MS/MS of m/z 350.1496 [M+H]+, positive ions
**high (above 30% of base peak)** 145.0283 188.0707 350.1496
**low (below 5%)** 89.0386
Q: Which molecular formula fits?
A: C20H19N3O3
Q: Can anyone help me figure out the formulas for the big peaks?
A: 188.0707 C11H10NO2+, 145.0283 C9H5O2+
Q: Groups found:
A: amide, benzene ring, furan, pyrazole
Q: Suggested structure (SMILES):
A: N(CCn1nc(C)c(-c2ccco2)c1C)C(=O)c1cc2ccccc2o1
Q: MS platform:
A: Orbitrap ID-X
Q: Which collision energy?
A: stepped or merged NCE 20/30/60
